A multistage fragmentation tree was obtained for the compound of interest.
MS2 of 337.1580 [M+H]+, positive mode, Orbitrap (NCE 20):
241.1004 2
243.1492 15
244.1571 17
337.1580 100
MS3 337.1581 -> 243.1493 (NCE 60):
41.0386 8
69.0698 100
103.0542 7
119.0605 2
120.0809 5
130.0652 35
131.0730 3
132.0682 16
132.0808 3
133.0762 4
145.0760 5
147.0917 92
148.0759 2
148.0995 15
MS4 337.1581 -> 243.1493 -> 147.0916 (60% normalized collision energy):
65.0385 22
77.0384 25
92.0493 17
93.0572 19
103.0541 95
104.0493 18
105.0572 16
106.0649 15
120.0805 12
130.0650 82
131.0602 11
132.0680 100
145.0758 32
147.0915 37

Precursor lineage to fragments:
C17H25N2O3S+ -(C2H6O2S)-> C15H19N2O+ -(C6H8O)-> C9H11N2+
- Write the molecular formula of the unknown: C17H24N2O3S
- What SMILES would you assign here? N1(S(=O)(=O)CC)CCCc2ccc(NC(=O)C3CCCC3)cc21
